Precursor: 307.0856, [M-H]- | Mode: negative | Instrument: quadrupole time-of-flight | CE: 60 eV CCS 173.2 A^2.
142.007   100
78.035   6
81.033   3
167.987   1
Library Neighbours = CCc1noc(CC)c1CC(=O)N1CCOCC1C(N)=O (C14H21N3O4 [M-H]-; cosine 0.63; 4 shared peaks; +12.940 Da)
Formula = C15H17ClN2O3
Precursor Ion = C15H16ClN2O3-
Smiles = n1oc(CC)c(CC(=O)Nc2cccc(Cl)c2O)c1CC
Name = N-(3-chloro-2-hydroxyphenyl)-2-(3,5-diethyl-1,2-oxazol-4-yl)acetamide
